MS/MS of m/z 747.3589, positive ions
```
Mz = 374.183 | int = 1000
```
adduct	[2M+H]+
formula	C18H23N5O4
precursor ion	C36H47N10O8+
fragments	374.183 C18H24N5O4+
rdbe	10
instrument	Bruker timsTOF Pro 2
collision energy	40 eV
ccs	255.0
